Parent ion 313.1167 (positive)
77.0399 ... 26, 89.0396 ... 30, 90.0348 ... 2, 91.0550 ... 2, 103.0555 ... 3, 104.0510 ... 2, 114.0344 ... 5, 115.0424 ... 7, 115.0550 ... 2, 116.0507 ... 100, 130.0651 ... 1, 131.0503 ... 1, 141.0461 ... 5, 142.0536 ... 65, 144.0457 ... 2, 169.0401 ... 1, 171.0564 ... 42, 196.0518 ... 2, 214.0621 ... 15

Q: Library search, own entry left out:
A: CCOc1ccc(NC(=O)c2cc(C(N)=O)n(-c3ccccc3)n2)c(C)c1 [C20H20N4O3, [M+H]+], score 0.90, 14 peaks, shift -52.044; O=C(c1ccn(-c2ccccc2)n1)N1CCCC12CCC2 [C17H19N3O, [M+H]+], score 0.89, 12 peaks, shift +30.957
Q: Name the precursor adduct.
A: [M+H]+
Q: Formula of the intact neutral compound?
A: C13H12N8O2
Q: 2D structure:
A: NC(=O)c1cc(C(=O)NCc2nnn[nH]2)nn1-c1ccccc1
Q: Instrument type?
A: Bruker timsTOF Pro 2
Q: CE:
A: 60 eV
Q: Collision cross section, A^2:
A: 177.8
